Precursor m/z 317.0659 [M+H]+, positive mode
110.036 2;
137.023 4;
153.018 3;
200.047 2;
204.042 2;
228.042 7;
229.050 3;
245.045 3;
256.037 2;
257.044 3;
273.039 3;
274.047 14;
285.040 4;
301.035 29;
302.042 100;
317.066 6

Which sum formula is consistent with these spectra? C16H12O7
Compound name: 3-O-Methylquercetin
Q: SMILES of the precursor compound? o1c(-c2ccc(O)c(O)c2)c(OC)c(=O)c2c(O)cc(O)cc12
Which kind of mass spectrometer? Orbitrap ID-X
Energy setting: NCE 45%
